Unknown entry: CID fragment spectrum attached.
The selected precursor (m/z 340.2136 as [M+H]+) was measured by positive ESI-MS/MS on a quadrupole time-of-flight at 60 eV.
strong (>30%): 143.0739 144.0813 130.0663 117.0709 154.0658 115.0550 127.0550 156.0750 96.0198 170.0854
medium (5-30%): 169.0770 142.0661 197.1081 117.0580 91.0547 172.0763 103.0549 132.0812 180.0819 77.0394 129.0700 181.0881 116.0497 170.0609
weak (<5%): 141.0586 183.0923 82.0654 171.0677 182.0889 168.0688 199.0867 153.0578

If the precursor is [M+H]+, then M = 340.2136 - 1.0073 = 339.2063 Da.
Considering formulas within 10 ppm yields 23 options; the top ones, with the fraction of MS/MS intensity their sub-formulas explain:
C19H25N5O +1.2 ppm, 95%
C16H26FN5O2 -2.2 ppm, 69%
C17H30N3O2P -3.7 ppm, 69%
C16H29N5OS -8.7 ppm, 63%
Note: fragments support C19H25N5O best. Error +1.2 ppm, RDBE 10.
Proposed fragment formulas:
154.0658 C11H8N+, loss of C8H18N4O
144.0813 C10H10N+, loss of C9H16N4O
143.0739 C10H9N+, loss of C9H17N4O
130.0663 C9H8N+, loss of C10H18N4O
117.0709 C9H9+, loss of C10H17N5O
Bond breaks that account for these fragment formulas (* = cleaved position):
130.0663 *Cc1cccc2c1CCN2*
So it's N1(Cc2cccc3c2CCN3C(=O)c2cn(C(C)C)nn2)CCCC1, which fits C19H25N5O.
